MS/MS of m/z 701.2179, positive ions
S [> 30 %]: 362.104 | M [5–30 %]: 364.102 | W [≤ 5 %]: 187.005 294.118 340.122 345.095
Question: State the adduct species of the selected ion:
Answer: [2M+Na]+
Question: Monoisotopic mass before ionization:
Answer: 339.1140
Question: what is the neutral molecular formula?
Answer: C16H21NO5S
Question: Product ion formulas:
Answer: 362.104 C16H21NNaO5S+
Question: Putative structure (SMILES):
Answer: CCC(CNC(=O)C1CCCS1(=O)=O)(C(=O)O)c1ccccc1
Question: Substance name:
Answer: 2-{[(1,1-dioxo-1lambda6-thiolan-2-yl)formamido]methyl}-2-phenylbutanoic acid
Question: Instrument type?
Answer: Bruker timsTOF Pro 2
Question: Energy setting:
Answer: stepped 20/40/60 eV
Question: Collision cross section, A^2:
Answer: 249.5
